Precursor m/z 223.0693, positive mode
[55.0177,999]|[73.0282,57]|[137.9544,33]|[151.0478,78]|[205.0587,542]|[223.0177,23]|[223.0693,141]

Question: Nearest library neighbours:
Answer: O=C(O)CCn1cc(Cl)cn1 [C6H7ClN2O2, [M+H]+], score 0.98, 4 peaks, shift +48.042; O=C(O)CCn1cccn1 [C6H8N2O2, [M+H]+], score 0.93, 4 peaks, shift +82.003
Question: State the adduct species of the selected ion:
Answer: [M+H]+
Question: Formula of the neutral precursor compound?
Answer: C8H9F3N2O2
Question: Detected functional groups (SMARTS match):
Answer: carboxylic acid; pyrazole; trifluoromethyl
Question: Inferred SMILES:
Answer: Cc1cc(C(F)(F)F)nn1CCC(=O)O
Question: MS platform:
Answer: Orbitrap ID-X
Question: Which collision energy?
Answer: 20% (normalized)
